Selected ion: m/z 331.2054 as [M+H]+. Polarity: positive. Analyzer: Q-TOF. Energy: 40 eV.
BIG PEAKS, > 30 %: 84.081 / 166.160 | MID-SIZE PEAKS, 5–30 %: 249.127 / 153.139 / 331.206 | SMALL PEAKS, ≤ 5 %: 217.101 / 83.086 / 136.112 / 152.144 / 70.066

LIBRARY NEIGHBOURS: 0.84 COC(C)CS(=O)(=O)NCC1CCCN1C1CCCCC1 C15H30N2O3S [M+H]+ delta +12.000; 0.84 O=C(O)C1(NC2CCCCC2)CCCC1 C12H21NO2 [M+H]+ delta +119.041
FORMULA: C16H30N2O3S
SMILES: COCC1(S(=O)(=O)NCC2CCCN2C2CCCCC2)CC1
